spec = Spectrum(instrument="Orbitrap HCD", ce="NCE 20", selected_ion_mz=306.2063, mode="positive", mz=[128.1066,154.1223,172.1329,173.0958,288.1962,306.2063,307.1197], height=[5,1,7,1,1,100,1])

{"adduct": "[M+H]+", "neutral_mass": "305.1991", "candidate_formulas": "C18H27NO3 (-0.2 ppm), C11H27N7OS (-2.5 ppm), C13H28ClN5O (+2.6 ppm), C12H28N5O2P (+3.2 ppm), C11H24FN7O2 (+4.8 ppm); 7 CHNOPSFCl formulas within 5 ppm", "formula": "C18H27NO3", "fragments": "172.1329 C9H18NO2+; 128.1066 C7H14NO+", "smiles": "C=CCc1ccccc1OCC(O)CN1CC(C)OC(C)C1"}
